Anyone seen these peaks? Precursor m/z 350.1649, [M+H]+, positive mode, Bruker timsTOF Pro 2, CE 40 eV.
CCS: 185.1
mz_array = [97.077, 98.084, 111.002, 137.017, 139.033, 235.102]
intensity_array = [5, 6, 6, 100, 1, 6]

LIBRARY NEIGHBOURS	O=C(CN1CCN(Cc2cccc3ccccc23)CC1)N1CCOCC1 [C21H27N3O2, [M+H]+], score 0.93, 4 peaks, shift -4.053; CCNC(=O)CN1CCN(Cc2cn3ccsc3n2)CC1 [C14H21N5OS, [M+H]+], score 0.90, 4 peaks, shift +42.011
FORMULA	C16H23N5O2S
FRAGMENTS	235.102 C11H15N4S+; 137.017 C6H5N2S+; 98.084 C5H10N2+
RDBE	8
SMILES	O=C(CN1CCN(Cc2cn3ccsc3n2)CC1)N1CCOCC1
